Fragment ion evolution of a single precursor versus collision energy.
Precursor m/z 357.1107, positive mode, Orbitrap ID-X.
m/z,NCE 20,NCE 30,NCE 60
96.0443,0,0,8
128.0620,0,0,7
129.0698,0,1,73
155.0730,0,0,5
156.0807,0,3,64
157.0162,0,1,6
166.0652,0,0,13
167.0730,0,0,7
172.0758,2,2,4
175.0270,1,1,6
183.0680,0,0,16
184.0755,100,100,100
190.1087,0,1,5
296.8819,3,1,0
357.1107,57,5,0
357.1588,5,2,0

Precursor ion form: [M+H]+. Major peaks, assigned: 184.0755 C12H10NO+, 166.0652 C12H8N+, 156.0807 C11H10N+. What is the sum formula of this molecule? C18H17ClN4O2. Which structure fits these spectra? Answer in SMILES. CCn1cc(Cl)c(C(=O)NCc2cccnc2Oc2ccccc2)n1. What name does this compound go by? 4-CHLORO-1-ETHYL-N-[(2-PHENOXYPYRIDIN-3-YL)METHYL]-1H-PYRAZOLE-3-CARBOXAMIDE.
